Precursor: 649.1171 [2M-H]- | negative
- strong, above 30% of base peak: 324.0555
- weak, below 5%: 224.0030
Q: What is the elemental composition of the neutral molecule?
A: C14H15NO6S
Q: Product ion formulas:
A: 324.0555 C14H14NO6S-
Q: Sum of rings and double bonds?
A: 8
Q: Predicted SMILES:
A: CC(C)(CC(=O)O)NS(=O)(=O)c1ccc2oc(=O)ccc2c1
Q: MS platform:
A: Bruker timsTOF Pro 2
Q: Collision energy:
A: 20 eV
Q: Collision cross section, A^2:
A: 231.9
